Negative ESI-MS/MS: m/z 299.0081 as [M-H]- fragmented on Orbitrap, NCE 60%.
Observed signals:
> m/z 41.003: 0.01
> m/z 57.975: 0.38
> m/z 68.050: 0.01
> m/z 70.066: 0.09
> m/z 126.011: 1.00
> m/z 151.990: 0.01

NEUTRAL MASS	300.0158
FORMULA	C12H13ClN2OS2
SMILES	O=C(CCSC1=NCCS1)Nc1ccc(Cl)cc1
NAME	N-(4-chlorophenyl)-3-(4,5-dihydro-1,3-thiazol-2-ylsulfanyl)propanamide
